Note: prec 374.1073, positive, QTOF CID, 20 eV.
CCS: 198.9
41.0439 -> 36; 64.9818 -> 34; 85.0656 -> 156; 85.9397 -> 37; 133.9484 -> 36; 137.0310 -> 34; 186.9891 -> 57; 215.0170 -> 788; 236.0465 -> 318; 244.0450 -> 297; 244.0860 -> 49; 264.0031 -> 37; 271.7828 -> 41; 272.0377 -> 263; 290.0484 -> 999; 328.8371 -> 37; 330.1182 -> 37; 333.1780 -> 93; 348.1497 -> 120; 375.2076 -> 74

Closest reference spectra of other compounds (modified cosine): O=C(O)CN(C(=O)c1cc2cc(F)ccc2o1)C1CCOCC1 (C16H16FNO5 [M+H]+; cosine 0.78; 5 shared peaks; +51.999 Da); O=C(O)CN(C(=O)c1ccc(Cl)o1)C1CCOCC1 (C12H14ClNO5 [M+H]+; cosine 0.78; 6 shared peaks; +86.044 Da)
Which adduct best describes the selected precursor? [M+H]+
Possible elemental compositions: C16H20FNO6S (+1.3 ppm), C15H19NO10 (-2.3 ppm), C10H20ClF4N3O5 (-7.3 ppm); 114 CHNOPSFCl formulas within 10 ppm
Chemical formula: C16H20FNO6S
What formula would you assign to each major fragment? 290.0484 C14H12NO4S+; 272.0377 C14H10NO3S+; 244.0450 C10H11FNO3S+; 215.0170 C9H8FO3S+; 85.0656 C5H9O+
Structure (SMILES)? c1c(S(=O)(=O)CC)ccc(F)c1C(=O)N(CC(=O)O)C1CCOCC1
